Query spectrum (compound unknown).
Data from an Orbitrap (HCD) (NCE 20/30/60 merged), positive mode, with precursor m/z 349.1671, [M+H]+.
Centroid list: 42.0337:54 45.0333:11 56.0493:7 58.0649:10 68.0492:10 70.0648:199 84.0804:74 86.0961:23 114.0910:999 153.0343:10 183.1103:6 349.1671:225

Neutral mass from [M+H]+: 349.1671 - 1.0073 = 348.1598 Da.
Of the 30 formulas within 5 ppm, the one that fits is C17H21FN4O3 (+0.2 ppm, RDBE 9).
Candidate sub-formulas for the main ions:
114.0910 C6H12NO+, loss of C11H10FN3O2
84.0804 C5H10N+, loss of C12H12FN3O3
70.0648 C4H8N+, loss of C13H14FN3O3
42.0337 C2H4N+, loss of C15H18FN3O3
Substructures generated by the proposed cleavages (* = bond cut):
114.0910 *CCN1CCOCC1
The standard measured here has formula C17H21FN4O3 and structure C1COCCN1CCn1cc(NC(=O)c2cc(F)ccc2OC)cn1.
